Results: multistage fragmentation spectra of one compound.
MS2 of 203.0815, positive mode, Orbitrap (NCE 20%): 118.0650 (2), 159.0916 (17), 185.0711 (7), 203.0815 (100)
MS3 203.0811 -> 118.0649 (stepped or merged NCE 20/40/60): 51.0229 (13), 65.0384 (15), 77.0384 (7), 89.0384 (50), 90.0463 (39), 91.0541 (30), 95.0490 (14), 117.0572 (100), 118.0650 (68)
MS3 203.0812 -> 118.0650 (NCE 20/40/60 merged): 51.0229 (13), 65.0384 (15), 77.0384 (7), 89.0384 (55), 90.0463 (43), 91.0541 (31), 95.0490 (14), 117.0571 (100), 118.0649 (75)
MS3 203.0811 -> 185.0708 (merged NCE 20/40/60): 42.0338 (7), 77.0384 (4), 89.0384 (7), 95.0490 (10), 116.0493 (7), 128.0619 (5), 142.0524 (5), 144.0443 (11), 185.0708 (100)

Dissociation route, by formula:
C11H11N2O2+ -(H2O)-> C11H9N2O+
Question: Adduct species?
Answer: [M+H]+
Question: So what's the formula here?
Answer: C11H10N2O2
Question: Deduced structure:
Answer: Cc1nn(-c2ccccc2)cc1C(=O)O
Question: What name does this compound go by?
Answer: 3-methyl-1-phenyl-1H-pyrazole-4-carboxylic acid
